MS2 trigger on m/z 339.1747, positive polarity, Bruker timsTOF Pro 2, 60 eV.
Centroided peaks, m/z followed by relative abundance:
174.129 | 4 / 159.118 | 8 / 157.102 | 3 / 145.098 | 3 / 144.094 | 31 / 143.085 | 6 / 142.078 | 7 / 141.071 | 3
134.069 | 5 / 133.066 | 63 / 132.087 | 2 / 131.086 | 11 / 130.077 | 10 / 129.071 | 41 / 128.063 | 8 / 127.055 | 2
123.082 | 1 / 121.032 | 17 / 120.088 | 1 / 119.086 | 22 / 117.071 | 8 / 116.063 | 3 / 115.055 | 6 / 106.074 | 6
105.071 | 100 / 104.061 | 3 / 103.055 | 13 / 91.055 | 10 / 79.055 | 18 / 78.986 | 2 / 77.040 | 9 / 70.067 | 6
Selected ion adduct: [M+H]+. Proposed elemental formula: C17H26N2O3S. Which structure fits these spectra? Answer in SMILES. c1(C2CCCN2C(=O)NCCCS(C)(=O)=O)cccc(C)c1C.
